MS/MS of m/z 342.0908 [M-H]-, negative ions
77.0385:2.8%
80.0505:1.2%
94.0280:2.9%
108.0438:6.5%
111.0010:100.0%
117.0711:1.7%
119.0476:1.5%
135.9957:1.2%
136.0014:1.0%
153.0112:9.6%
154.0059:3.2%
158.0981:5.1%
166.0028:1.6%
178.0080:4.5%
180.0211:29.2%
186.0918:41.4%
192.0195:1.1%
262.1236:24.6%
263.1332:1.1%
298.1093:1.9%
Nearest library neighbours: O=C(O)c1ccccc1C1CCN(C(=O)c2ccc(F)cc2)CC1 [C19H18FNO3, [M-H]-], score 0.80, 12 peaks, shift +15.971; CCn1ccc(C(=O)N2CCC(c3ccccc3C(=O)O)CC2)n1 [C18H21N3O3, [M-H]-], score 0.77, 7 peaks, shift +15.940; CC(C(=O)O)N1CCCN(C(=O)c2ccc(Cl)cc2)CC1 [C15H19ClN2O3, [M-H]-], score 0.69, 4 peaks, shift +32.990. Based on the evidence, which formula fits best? C19H18ClNO3. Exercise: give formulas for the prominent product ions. 262.1236 C18H16NO-; 186.0918 C12H12NO-; 180.0211 C9H7ClNO-; 153.0112 C8H6ClO-; 111.0010 C6H4Cl-. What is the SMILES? O=C(O)c1ccccc1C1CCN(C(=O)c2ccc(Cl)cc2)CC1. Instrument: Bruker timsTOF Pro 2. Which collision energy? 40 eV. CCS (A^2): 186.9.
